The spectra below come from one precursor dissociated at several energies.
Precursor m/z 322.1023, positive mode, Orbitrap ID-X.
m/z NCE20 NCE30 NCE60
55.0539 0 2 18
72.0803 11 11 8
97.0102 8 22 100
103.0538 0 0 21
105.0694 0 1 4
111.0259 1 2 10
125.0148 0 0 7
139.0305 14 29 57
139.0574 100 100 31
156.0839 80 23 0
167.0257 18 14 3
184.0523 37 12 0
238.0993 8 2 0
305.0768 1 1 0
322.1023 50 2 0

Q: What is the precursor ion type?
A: [M+H]+
Q: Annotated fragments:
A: 184.0523 C9H11ClNO+; 167.0257 C9H8ClO+; 156.0839 C8H14NS+; 139.0574 C8H11S+; 139.0305 C8H8Cl+; 111.0259 C6H7S+; 103.0538 C8H7+; 72.0803 C4H10N+
Q: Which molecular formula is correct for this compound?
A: C17H20ClNOS
Q: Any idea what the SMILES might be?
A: CC(C)(CNC(=O)CCc1cccc(Cl)c1)c1ccsc1
